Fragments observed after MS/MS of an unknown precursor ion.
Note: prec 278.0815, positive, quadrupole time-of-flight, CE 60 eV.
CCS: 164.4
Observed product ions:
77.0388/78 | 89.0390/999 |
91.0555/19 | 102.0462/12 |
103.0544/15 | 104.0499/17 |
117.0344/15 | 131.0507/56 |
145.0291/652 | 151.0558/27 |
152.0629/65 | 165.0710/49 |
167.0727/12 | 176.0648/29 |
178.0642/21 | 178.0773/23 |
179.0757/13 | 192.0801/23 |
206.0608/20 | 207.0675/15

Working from [M+H-CH3OH]+: M = 278.0815 + 31.0189 = 309.1004 Da.
Mass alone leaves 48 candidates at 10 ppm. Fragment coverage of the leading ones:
C18H15NO4 +1.1 ppm, 100%
C8H13F2N7O4 +2.4 ppm, 99%
C12H16N5O3P +4.4 ppm, 100%
C11H12FN7O3 +6.1 ppm, 100%
Result: C18H15NO4 (+1.1 ppm, RDBE 12). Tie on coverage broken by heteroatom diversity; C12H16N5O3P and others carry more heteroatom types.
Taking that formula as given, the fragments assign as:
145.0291 C9H5O2+, loss of C8H7NO
131.0507 C9H7O+, loss of C8H5NO2
89.0390 C7H5+, loss of C10H7NO3
77.0388 C6H5+, loss of C11H7NO3; phenyl
Final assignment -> methyl 3-(1-benzofuran-2-amido)-4-methylbenzoate, C18H15NO4, COC(=O)c1ccc(C)c(NC(=O)c2cc3ccccc3o2)c1
